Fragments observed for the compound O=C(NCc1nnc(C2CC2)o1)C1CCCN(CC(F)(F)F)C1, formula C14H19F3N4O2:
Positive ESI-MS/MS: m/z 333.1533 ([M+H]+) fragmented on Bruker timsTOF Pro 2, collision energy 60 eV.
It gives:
Peak m/z | intensity
--- | ---
83.0104 | 0.235
110.0214 | 0.939
111.0555 | 0.152
112.0371 | 0.242
124.0374 | 0.130
126.0527 | 0.296
138.0528 | 0.784
166.0840 | 1.000
